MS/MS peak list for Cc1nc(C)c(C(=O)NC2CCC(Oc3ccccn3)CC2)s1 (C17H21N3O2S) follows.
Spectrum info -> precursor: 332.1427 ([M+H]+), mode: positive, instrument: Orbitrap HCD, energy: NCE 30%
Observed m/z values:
[81.0697,95] <C6H9+>,
[96.0442,31] <C5H6NO+>,
[140.0163,306] <C6H6NOS+>,
[157.0429,289] <C6H9N2OS+>,
[237.1056,999] <C12H17N2OS+>,
[332.1426,20] <C17H22N3O2S+>
